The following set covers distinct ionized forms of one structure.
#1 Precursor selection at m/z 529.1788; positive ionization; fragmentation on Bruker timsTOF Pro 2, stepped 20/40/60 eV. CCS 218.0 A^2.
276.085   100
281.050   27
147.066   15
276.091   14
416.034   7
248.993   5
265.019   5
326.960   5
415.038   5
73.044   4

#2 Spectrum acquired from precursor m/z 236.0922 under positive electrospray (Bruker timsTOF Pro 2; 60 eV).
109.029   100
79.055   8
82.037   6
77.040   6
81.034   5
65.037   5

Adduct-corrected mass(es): 253.0948 from 529.1788 as [2M+Na]+, 253.0955 from 236.0922 as [M+H-H2O]+.
{"formula": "C12H15NO5", "fragments": "from the [M+H-H2O]+ precursor, 109.029 C6H5O2+; 81.034 C5H5O+; 79.055 C6H7+; 77.040 C6H5+; 65.037 C5H5+", "smiles": "Cc1ccoc1C(=O)N1CCOCC1CC(=O)O"}
